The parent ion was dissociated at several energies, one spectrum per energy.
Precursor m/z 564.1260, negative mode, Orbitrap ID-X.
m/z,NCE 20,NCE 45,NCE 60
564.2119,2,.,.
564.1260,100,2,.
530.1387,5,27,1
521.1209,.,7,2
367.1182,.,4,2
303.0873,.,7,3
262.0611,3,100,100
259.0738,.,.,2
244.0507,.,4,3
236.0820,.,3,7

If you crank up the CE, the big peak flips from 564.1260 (C29H22N7O2S2-) to 262.0611 (C15H8N3O2-).
Determine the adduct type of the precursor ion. [M-H]-
Which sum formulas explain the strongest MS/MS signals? 262.0611 C15H8N3O2-
Determine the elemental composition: C29H23N7O2S2
Any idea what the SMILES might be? O=C(c1ccccc1)c1ccc2nc(NC(=O)c3csc(C4CCN(c5ncnc6ccsc56)CC4)n3)[nH]c2c1
